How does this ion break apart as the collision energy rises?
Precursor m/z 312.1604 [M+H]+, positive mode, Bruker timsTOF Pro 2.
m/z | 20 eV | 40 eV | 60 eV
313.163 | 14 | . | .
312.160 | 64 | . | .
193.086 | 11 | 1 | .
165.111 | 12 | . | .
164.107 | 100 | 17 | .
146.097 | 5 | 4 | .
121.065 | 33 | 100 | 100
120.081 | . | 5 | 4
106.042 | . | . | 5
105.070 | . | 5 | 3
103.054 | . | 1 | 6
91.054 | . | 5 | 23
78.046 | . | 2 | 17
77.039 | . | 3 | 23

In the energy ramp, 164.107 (C10H14NO+) starts as the base peak and 121.065 (C8H9O+) ends as it.
Question: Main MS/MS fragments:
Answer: 193.086 C11H13O3+; 164.107 C10H14NO+; 121.065 C8H9O+; 91.054 C7H7+; 78.046 C6H6+; 77.039 C6H5+
Question: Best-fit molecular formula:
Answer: C19H21NO3
Question: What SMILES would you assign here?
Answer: COc1ccc(CC(=O)N2CCOC(c3ccccc3)C2)cc1
